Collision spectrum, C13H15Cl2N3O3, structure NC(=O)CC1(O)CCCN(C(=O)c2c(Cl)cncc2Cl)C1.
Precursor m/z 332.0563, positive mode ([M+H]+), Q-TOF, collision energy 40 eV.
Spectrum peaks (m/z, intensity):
1) 173.951 | 100% C6H2Cl2NO+
2) 269.025 | 7% C12H11Cl2N2O+
3) 145.956 | 7% C5H2Cl2N+
